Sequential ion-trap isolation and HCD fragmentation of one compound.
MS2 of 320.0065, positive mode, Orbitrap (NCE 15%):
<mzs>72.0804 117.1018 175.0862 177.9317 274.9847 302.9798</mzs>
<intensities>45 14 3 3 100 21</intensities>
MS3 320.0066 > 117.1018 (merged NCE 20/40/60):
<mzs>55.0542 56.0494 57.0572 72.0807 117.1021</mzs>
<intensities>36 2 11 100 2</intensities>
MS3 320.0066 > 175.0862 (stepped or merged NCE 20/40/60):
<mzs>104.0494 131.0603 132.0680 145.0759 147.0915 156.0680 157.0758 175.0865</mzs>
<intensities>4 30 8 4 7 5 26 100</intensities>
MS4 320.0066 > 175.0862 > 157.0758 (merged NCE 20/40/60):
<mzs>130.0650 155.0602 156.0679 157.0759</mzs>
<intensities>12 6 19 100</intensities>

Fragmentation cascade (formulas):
C10H15BrN3O2S+ -(C5H2BrNOS)-> C5H13N2O+
1. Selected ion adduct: [M+H]+
2. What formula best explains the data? C10H14BrN3O2S
3. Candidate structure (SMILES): CC(C)C(NC(=O)Nc1cscc1Br)C(N)=O
